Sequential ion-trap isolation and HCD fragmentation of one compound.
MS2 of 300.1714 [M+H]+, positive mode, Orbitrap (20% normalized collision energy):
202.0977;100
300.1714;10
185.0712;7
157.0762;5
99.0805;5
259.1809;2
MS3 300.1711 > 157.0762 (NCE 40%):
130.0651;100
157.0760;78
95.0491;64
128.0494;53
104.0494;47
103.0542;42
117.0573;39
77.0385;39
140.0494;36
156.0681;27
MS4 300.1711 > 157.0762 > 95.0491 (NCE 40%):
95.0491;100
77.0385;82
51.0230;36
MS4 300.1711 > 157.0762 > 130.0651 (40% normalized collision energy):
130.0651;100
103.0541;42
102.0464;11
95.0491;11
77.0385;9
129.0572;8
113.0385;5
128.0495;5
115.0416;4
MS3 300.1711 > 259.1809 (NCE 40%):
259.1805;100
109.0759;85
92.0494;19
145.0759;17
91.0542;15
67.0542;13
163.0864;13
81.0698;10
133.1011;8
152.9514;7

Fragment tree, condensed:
C17H22N3O2+ -(C7H13NO2)-> C10H9N2+ -(CHN)-> C9H8N+
formula: C17H21N3O2
smiles: CC1(NC(=O)Cc2cnn(-c3ccccc3)c2)CCOCC1
